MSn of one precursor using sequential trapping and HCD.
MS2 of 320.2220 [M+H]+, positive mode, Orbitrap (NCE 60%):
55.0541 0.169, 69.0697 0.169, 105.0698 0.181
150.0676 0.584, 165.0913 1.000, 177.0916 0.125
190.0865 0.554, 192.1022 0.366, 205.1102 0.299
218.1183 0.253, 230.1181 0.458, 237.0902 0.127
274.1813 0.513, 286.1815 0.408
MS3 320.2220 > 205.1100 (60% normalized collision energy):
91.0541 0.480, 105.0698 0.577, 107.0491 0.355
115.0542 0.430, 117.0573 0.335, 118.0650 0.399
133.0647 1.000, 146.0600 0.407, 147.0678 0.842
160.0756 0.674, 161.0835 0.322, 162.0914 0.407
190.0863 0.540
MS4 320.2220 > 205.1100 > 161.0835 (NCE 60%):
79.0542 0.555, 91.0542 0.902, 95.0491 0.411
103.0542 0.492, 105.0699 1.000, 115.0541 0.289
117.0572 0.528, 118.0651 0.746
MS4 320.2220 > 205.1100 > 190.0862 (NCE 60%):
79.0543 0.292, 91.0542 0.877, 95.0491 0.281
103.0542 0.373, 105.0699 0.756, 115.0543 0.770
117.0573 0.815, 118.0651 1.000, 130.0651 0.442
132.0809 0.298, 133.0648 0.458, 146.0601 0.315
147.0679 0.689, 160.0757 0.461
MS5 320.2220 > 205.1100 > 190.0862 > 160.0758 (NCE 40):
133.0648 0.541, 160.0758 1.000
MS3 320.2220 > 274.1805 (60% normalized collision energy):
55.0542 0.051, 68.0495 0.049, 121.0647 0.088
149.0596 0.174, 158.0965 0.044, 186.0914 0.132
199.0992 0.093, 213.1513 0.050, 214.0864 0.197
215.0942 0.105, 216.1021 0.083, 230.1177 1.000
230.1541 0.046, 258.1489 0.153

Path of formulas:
C19H30NO3+ -(C7H15O)-> C12H15NO2+ -(C2H4O)-> C10H11NO+
C19H30NO3+ -(C7H15O)-> C12H15NO2+ -(CH3)-> C11H12NO2+ -(CH2O)-> C10H10NO+
C19H30NO3+ -(C2H6O)-> C17H24NO2+
Provide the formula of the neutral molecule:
C19H29NO3
Class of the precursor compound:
Organoheterocyclic compounds > Tetrahydroisoquinolines
Enter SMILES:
COc1cc2c(cc1OC)C1CC(O)C(CC(C)C)CN1CC2
